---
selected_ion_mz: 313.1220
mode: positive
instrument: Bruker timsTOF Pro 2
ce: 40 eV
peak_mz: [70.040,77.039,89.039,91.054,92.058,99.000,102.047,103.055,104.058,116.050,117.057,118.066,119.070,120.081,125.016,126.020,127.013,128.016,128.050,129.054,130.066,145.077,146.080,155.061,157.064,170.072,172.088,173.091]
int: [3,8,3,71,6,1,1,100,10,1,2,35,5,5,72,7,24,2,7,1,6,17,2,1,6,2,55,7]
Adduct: [M+H]+
Neutral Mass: 312.1142
Formula: C17H17ClN4
Smiles: Clc1cccc(CNC(Cn2cncn2)c2ccccc2)c1
Name: [(3-chlorophenyl)methyl][1-phenyl-2-(1H-1,2,4-triazol-1-yl)ethyl]amine
